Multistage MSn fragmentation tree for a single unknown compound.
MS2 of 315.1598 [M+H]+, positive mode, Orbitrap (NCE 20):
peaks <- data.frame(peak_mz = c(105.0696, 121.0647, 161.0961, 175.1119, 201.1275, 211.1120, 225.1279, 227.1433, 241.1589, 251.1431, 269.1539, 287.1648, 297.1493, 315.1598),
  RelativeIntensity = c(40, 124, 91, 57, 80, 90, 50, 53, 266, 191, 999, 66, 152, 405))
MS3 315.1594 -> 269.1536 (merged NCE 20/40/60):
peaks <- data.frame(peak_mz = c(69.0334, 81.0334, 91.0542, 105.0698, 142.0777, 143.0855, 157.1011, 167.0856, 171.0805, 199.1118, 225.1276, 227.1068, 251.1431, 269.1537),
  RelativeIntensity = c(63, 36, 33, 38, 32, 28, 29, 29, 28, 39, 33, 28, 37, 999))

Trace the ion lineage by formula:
C19H23O4+ -(CH2O2)-> C18H21O2+
formula	C19H22O4
name	cis-Dehydrocrotonin
smiles	CC1=CC(=O)CC2C1CCC(C)C21COC(c2ccoc2)C1=O
